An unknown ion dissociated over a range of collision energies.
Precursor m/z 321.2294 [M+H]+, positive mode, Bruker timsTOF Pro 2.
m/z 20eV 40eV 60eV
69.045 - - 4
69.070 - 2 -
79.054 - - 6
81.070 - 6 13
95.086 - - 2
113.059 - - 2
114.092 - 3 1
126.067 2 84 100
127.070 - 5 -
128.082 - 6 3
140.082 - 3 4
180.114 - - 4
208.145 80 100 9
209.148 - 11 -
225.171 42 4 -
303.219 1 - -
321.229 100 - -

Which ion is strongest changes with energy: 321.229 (C17H29N4O2+) at the low end, 126.067 (C5H8N3O+) at the high end.
From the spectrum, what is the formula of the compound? C17H28N4O2
Which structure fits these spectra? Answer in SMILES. CC1CC(C(=O)NC2CCCCC2Cc2nn(C)c(=O)n2C)C1
